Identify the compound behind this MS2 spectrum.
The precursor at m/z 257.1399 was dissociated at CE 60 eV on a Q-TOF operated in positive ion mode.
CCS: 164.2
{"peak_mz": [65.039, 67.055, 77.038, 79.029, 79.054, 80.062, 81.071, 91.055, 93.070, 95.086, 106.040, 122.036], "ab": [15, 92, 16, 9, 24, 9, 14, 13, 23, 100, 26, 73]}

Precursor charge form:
[M+H]+
Formula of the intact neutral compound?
C14H16N4O
Proposed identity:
2-[5-({bicyclo[2.2.1]heptan-2-yl}methyl)-1,2,4-oxadiazol-3-yl]pyrazine
SMILES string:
C1CC2CC1CC2Cc1nc(-c2cnccn2)no1
